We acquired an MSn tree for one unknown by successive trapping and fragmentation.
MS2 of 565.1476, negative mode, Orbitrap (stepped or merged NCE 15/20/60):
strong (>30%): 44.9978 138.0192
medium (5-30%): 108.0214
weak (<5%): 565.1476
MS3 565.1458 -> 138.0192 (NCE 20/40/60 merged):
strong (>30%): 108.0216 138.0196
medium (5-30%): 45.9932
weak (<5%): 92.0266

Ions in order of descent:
C28H25N2O11- -(C22H21NO8)-> C6H4NO3-
1. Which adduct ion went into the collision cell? [M+HCOO]-
2. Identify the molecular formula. C27H24N2O9
3. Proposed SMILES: O=C(Oc1ccc([N+](=O)[O-])cc1)N1CCC(C(O)(c2ccc3c(c2)OCO3)c2ccc3c(c2)OCO3)CC1
